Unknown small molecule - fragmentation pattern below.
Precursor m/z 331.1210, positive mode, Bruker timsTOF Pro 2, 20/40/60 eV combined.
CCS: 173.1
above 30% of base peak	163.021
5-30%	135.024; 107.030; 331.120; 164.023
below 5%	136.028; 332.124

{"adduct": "[M+H]+", "formula": "C16H15FN4O3", "smiles": "Cn1ncnc1C1COCCN1C(=O)c1ccc(F)c2occc12", "name": "4-(7-fluoro-1-benzofuran-4-carbonyl)-3-(1-methyl-1H-1,2,4-triazol-5-yl)morpholine"}
